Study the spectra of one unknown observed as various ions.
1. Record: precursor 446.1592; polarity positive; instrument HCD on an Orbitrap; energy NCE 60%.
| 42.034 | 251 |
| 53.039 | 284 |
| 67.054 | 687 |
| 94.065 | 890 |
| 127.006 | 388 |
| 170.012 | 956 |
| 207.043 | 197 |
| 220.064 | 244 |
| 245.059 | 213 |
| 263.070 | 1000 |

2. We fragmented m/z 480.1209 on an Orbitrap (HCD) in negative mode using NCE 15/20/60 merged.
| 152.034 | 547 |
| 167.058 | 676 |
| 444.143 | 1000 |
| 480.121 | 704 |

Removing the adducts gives 445.1519 from 446.1592 as [M+H]+, 445.1515 from 480.1209 as [M+Cl]-.
Formula: C21H24ClN5O4
Fragments: from the [M+H]+ precursor, 263.070 C12H12ClN4O+; 94.065 C6H8N+; 67.054 C5H7+; 53.039 C4H5+; 42.034 C2H4N+
Name: 1-{6-CHLORO-[1,2,4]TRIAZOLO[4,3-A]PYRIDIN-3-YL}-N-(3,4,5-TRIMETHOXYPHENYL)PIPERIDINE-3-CARBOXAMIDE
Smiles: COc1cc(NC(=O)C2CCCN(c3nnc4ccc(Cl)cn34)C2)cc(OC)c1OC
